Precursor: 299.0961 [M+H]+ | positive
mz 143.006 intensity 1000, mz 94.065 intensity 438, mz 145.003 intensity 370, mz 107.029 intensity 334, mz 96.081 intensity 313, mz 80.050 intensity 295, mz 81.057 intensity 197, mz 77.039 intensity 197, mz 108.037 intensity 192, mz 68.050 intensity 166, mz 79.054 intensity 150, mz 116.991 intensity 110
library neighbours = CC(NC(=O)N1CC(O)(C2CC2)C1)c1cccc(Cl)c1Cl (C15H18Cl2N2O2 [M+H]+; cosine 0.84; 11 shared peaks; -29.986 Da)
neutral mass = 298.0884
candidate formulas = C14H16ClFN2O2 (+1.3 ppm), C10H18O10 (-3.9 ppm), C12H20F2O2S2 (+5.2 ppm), C9H16F2N4O3S (-7.7 ppm); 44 CHNOPSFCl formulas within 10 ppm
formula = C14H16ClFN2O2
fragments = 143.006 C7H5ClF+; 108.037 C7H5F+; 107.029 C7H4F+; 96.081 C6H10N+; 94.065 C6H8N+; 81.057 C5H7N+; 80.050 C5H6N+; 77.039 C6H5+
diagnostic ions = 77.039 = phenyl
smiles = N(Cc1ccc(Cl)cc1F)C(=O)N1CC(O)C2(CC2)C1
instrument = Bruker timsTOF Pro 2
collision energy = 60 eV
ccs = 168.8
